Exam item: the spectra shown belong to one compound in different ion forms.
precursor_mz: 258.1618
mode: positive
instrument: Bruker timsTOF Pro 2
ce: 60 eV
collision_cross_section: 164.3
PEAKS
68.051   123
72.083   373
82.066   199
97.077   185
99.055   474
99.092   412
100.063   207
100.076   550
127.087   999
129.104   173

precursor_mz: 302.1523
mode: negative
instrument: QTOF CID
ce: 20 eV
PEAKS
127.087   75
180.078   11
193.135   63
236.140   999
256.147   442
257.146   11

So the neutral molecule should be 257.1545 from 258.1618 as [M+H]+; 257.1541 from 302.1523 as [M+HCOO]-.
Q: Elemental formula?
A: C12H20FN3O2
Q: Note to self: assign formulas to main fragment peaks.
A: from the [M+H]+ precursor, 127.087 C6H11N2O+; 100.076 C5H10NO+; 99.092 C5H11N2+; 99.055 C4H7N2O+; 72.083 C4H10N+
Q: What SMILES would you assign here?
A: CCN1CCN(C(=O)NC2CC(C)(F)C2)CC1=O
